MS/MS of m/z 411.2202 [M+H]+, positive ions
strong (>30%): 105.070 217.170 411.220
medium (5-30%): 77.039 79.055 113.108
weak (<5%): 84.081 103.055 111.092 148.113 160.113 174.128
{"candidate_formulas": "C23H27FN4O2 (+2.7 ppm), C20H37ClFO3P (-5.8 ppm), C18H27F5N4O (+5.9 ppm); 84 CHNOPSFCl formulas within 10 ppm", "formula": "C23H27FN4O2", "precursor_ion": "C23H28FN4O2+", "fragments": "217.170 C14H21N2+, 113.108 C6H13N2+, 105.070 C8H9+, 79.055 C6H7+, 77.039 C6H5+", "diagnostic_ions": "77.039 = phenyl", "smiles": "c1(OCc2noc(CN3CCCN(Cc4ccccc4C)CC3)n2)ccc(F)cc1", "name": "1-({3-[(4-fluorophenoxy)methyl]-1,2,4-oxadiazol-5-yl}methyl)-4-[(2-methylphenyl)methyl]-1,4-diazepane", "instrument": "Bruker timsTOF Pro 2", "collision_energy": "stepped 20/40/60 eV", "ccs": "193.1"}
